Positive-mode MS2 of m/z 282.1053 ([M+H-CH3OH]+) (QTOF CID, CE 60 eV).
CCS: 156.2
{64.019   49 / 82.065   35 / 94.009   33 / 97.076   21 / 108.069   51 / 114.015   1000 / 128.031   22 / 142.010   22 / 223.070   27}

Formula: C14H17F2N3O3
Precursor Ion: C13H14F2N3O2+
Fragments: 114.015 C5H2F2N+; 94.009 C5HFN+; 82.065 C5H8N+
Groups: amide; methoxy; pyridine; pyrrolidine; aryl fluoride
Smiles: c1nc(C(=O)N2CCCC2(COC)C(=O)NC)c(F)cc1F
Name: 1-(3,5-difluoropyridine-2-carbonyl)-2-(methoxymethyl)-N-methylpyrrolidine-2-carboxamide
